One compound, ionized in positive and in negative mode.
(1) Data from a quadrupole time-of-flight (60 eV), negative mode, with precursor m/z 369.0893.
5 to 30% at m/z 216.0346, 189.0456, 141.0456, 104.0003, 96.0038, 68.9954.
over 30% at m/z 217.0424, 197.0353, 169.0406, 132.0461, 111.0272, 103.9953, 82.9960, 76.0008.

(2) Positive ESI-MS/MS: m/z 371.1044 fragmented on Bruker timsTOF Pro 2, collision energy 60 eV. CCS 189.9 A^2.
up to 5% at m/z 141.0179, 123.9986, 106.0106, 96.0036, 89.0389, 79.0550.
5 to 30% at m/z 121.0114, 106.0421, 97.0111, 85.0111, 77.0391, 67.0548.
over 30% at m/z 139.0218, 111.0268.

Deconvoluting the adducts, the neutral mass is 370.0966 from 369.0893 as [M-H]-; 370.0971 from 371.1044 as [M+H]+.
Formula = C17H17F3N2O2S
Fragments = from the [M+H]+ precursor, 139.0218 C7H7OS+, 111.0268 C6H7S+, 97.0111 C5H5S+, 85.0111 C4H5S+, 77.0391 C6H5+
Smiles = CCc1ccsc1C(=O)Nc1cc(C(=O)NCC(F)(F)F)ccc1C
